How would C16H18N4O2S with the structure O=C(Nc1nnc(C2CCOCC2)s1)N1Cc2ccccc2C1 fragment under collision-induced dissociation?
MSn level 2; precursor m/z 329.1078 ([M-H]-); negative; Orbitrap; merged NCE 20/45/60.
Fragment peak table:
41.9981 (I=7)[CNO-] 116.0501 (I=16)[C8H6N-]
186.0665 (I=87) 329.1095 (I=100)
